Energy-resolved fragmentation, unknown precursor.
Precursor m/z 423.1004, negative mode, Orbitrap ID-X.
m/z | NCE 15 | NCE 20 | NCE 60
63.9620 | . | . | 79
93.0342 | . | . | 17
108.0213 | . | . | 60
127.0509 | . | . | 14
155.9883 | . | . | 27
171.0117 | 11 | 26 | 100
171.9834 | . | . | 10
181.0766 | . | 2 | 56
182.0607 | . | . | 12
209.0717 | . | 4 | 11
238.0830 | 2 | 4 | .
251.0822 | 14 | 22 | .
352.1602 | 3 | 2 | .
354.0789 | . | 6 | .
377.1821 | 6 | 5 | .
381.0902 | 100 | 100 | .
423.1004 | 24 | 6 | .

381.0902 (C20H17N2O4S-) is most intense at low collision energy but is overtaken by 171.0117 (C7H7O3S-) at high collision energy.
1. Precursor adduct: [M-H]-
2. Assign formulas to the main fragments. 381.0902 C20H17N2O4S-, 251.0822 C15H11N2O2-, 209.0717 C13H9N2O-, 181.0766 C12H9N2-, 171.0117 C7H7O3S-, 155.9883 C6H4O3S-, 93.0342 C6H5O-, 63.9620 O2S-
3. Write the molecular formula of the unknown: C22H20N2O5S
4. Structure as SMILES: COc1ccc(S(=O)(=O)N(C(C)=O)c2ccccc2C=Cc2cc[n+]([O-])cc2)cc1
